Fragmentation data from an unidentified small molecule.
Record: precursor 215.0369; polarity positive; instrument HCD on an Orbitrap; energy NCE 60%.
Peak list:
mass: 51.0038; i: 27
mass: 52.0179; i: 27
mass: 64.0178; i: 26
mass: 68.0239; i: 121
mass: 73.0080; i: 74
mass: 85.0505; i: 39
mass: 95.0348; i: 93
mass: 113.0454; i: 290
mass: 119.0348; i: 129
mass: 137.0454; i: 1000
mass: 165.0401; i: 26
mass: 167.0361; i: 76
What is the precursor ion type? [M+H]+
Formula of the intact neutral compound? C7H4F2N4O2
What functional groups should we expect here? carboxylic acid; pyrimidine
Give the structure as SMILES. n1cc(C(=O)O)c(C(F)F)n2ncnc12
